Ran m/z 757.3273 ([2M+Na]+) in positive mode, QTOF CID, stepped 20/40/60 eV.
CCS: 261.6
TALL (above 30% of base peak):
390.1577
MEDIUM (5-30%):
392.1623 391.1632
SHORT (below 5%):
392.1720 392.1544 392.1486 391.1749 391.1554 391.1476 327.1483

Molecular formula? C16H25N5O3S
